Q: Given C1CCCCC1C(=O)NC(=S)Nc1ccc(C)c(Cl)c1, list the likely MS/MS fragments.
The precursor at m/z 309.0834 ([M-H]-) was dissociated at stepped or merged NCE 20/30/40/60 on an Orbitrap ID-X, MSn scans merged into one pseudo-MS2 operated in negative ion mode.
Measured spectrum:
- major, above 30% of base peak: 41.998; 126.092
- moderate, 5-30%: 57.975; 165.022; 250.100; 309.082
- minor, below 5%: 140.027
